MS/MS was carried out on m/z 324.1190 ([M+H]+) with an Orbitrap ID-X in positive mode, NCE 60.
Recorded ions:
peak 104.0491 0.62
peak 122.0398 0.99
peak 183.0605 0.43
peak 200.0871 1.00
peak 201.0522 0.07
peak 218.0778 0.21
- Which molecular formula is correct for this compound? C20H15F2NO
- What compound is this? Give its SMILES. NC(=O)C(c1ccccc1)(c1ccc(F)cc1)c1ccc(F)cc1
- So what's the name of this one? Senicapoc
